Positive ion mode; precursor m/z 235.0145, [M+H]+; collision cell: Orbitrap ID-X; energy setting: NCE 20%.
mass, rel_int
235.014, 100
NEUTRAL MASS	234.0075
CANDIDATE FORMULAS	C7H7ClF4O2 (+0.7 ppm), C8H5F3N2OS (-1.0 ppm), C10H9ClF2S (-4.0 ppm); 13 CHNOPSFCl formulas within 5 ppm
FORMULA	C8H5F3N2OS
RDBE	6
